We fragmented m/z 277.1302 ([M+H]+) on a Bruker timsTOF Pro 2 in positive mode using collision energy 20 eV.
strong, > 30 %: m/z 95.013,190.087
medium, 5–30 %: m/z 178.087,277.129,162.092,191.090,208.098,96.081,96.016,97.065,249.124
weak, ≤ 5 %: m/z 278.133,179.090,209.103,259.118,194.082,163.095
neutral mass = 276.1222
precursor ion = C13H17N4O3+
fragments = 208.098 C11H14NO3+; 190.087 C11H12NO2+; 178.087 C10H12NO2+; 162.092 C10H12NO+; 95.013 C5H3O2+
formula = C13H16N4O3
rdbe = 8
groups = amide; alcohol; piperidine; furan
name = 1-(furan-2-carbonyl)-3-[(1H-1,2,3-triazol-1-yl)methyl]piperidin-3-ol
smiles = O=C(c1ccco1)N1CCCC(O)(Cn2ccnn2)C1
